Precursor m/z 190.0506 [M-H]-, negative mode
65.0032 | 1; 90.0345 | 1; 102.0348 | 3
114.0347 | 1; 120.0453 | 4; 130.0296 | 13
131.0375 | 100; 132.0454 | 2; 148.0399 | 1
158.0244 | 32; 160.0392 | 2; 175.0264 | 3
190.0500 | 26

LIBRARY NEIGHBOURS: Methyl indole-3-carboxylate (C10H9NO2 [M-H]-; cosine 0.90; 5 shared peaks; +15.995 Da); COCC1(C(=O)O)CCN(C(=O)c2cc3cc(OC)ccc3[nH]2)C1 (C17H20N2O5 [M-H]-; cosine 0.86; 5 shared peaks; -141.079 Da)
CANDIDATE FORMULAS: C8H11F2NS (-0.8 ppm), C10H9NO3 (-1.9 ppm), C5H10ClN5O (+2.6 ppm), C5H9F4NO2 (+4.9 ppm)
FORMULA: C10H9NO3
FRAGMENTS: 158.0244 C9H4NO2-, 131.0375 C8H5NO-, 130.0296 C8H4NO-
CLASS: Indoles and derivatives
SMILES: COC(=O)c1c[nH]c2ccc(O)cc12
NAME: Methyl 5-hydroxy-1H-indole-3-carboxylate
INSTRUMENT: Orbitrap ID-X, MSn scans merged into one pseudo-MS2
COLLISION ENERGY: merged NCE 20/40/45/60
